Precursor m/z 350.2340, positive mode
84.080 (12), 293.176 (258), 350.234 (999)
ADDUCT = [M+H]+
CANDIDATE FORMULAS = C21H27N5 (+0.2 ppm), C13H31N7O2S (+2.1 ppm), C18H33F2NOS (+4.7 ppm); 8 CHNOPSFCl formulas within 5 ppm
FORMULA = C21H27N5
RDBE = 11
SMILES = Cc1c(C)n(CCc2ccccc2)c2ncnc(N3CCN(C)CC3)c12
NAME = 5,6-dimethyl-4-(4-methyl-1-piperazinyl)-7-(2-phenylethyl)-7H-pyrrolo[2,3-d]pyrimidine
INSTRUMENT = Orbitrap ID-X
COLLISION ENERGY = 20% (normalized)
